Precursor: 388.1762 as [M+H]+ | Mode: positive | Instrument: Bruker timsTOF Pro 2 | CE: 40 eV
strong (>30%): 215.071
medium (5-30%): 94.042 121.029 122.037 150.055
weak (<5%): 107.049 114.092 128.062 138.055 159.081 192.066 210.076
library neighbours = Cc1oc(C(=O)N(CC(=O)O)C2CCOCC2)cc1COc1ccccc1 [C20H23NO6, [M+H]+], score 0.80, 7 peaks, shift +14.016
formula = C21H25NO6
precursor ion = C21H26NO6+
fragments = 215.071 C13H11O3+, 150.055 C8H8NO2+, 122.037 C7H6O2+, 121.029 C7H5O2+, 94.042 C6H6O+
smiles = C1COCCC1N(CCC(=O)O)C(=O)c1cc(COc2ccccc2)c(C)o1
name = 3-{1-[5-methyl-4-(phenoxymethyl)furan-2-yl]-N-(oxan-4-yl)formamido}propanoic acid
